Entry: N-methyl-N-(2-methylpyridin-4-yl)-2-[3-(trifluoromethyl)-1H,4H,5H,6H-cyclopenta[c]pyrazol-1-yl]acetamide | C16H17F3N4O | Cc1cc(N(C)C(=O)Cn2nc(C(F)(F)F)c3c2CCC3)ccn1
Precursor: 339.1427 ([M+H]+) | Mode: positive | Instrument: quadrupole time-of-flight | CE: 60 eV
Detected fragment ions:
Major, above 30% of base peak: m/z 110.061, 123.093, 141.027, 148.038, 189.065 [C8H8F3N2+]
Moderate, 5-30%: m/z 115.036, 119.061, 128.032, 129.040, 142.048, 161.033 [C6H4F3N2+], 169.058
CCS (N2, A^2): 173.4
